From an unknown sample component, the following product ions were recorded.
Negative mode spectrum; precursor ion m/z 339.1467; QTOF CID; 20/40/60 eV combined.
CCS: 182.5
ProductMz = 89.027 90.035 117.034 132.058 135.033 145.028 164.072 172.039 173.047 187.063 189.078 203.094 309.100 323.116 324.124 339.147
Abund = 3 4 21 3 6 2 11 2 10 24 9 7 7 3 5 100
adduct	[M-H]-
neutral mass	340.1535
precursor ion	C18H19N4O3-
fragments	324.124 C17H16N4O3-; 309.100 C16H13N4O3-; 203.094 C10H11N4O-; 189.078 C9H9N4O-; 187.063 C9H7N4O-; 173.047 C8H5N4O-; 164.072 C9H10NO2-; 117.034 C8H5O-
neutral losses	CH3 (a methyl radical) to 324.124
formula	C18H20N4O3
rdbe	11
groups	amide; methoxy; benzene ring
smiles	COc1ccc(CN(CC)C(=O)c2ccc3[nH]nnc3c2)cc1OC
name	N-[(3,4-dimethoxyphenyl)methyl]-N-ethyl-1H-1,2,3-benzotriazole-5-carboxamide
